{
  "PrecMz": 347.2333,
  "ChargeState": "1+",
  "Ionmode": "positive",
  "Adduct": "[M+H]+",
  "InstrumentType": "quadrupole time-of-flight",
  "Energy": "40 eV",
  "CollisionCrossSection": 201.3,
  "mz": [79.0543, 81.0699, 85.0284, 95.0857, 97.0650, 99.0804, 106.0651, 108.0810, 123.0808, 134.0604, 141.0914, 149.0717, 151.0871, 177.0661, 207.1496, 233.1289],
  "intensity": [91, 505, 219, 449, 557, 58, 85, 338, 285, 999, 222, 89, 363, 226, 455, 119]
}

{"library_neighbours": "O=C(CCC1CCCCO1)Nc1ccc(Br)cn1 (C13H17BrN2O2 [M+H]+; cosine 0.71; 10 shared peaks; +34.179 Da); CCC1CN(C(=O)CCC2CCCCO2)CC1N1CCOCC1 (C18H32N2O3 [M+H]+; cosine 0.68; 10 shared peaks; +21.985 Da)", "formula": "C20H30N2O3", "fragments": "134.0604 C8H8NO+, 97.0650 C6H9O+, 81.0699 C6H9+", "smiles": "CCC(C)NC(=O)c1ccc(NC(=O)CCC2CCCCO2)c(C)c1"}
